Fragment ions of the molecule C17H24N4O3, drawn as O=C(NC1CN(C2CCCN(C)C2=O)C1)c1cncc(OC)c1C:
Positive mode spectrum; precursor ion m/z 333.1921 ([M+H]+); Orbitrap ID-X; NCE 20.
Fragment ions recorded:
84.0807 6 C5H10N+
129.1021 4 C6H13N2O+
141.1021 7 C7H13N2O+
155.1176 4 C8H15N2O+
167.1178 15 C9H15N2O+
185.1283 11
333.1915 100 C17H25N4O3+
